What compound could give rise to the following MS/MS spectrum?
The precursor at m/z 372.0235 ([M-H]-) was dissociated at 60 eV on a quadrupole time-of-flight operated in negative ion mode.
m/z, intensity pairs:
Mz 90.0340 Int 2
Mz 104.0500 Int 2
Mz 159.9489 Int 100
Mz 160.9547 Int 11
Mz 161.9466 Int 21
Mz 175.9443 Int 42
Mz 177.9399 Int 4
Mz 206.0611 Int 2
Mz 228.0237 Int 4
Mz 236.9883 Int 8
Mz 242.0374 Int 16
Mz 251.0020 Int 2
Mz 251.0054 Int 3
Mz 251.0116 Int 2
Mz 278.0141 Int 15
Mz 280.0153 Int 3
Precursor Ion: C16H16Cl2NO3S-
Formula: C16H17Cl2NO3S
Smiles: c1cc(Cl)c(Cl)c(OC)c1S(=O)(=O)Nc1ccccc1C(C)C
